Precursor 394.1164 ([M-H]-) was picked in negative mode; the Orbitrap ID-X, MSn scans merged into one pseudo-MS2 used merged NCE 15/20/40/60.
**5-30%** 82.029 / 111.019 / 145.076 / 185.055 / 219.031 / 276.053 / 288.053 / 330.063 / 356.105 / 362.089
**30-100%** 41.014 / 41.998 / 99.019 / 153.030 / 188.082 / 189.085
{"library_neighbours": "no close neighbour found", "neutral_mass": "395.1248", "candidate_formulas": "C12H27Cl2N3O7 (+2.7 ppm), C18H22ClN3O5 (-2.8 ppm), C19H25NO4S2 (+3.0 ppm); 67 CHNOPSFCl formulas within 5 ppm", "formula": "C18H22ClN3O5", "groups": "ester, methoxy, urea, benzene ring, indole, aryl chloride", "smiles": "COC(=O)CCC(NC(=O)NCCc1c[nH]c2ccc(Cl)cc12)C(=O)OC"}
